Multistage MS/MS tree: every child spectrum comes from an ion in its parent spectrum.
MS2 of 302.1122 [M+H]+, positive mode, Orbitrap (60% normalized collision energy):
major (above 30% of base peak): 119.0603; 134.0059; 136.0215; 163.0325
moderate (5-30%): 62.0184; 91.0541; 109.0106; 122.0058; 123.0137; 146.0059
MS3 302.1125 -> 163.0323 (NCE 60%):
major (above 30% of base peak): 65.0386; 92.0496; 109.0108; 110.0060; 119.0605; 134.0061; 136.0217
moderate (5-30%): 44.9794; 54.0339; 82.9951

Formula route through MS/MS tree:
C16H17FN3S+ -(C8H10FN)-> C8H7N2S+
formula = C16H16FN3S
smiles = Fc1ccc(CCNCc2cn[nH]c2-c2cccs2)cc1
